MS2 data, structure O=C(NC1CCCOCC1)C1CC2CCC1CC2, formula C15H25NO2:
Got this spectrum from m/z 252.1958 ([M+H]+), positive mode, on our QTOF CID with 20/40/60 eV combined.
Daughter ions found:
252.1969:100 109.1022:86 116.1078:31 81.0709:12 137.0968:9 99.0814:7 79.0555:3 154.1231:3 67.0555:2
Collision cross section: 161.2
